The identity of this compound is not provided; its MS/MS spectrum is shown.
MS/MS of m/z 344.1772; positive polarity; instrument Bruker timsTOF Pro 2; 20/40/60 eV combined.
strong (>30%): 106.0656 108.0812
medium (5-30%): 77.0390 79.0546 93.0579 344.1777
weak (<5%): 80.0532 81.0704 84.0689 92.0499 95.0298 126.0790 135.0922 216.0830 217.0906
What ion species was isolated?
[M+H]+
Formula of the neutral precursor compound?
C19H22FN3O2
Name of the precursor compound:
2-(4-fluorophenoxy)-1-{4-[(5-methylpyridin-3-yl)methyl]piperazin-1-yl}ethan-1-one
Proposed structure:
Cc1cncc(CN2CCN(C(=O)COc3ccc(F)cc3)CC2)c1
